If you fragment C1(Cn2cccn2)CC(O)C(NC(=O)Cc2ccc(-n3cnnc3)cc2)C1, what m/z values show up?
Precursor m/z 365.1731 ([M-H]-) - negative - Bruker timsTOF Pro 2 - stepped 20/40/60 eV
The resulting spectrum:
strong (>30%): 158.072 206.093
medium (5-30%): 68.026 365.174
weak (<5%): 138.056
CCS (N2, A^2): 206.6
